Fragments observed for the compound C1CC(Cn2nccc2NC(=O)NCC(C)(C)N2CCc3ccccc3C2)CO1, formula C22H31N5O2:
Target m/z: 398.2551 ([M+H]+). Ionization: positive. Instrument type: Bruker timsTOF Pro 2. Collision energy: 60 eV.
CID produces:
TALL (30-100%): 194.0933 [C9H12N3O2+]; 168.1135 [C8H14N3O+]; 134.0972 [C9H12N+]
MEDIUM (5-30%): 176.0826 [C9H10N3O+]; 122.0351 [C5H4N3O+]; 117.0703 [C9H9+]; 110.0356 [C4H4N3O+]; 105.0705 [C8H9+]; 96.0560 [C4H6N3+]; 84.0557 [C3H6N3+]
SHORT (0-5%): 115.0546 [C9H7+]
CCS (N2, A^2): 192.8
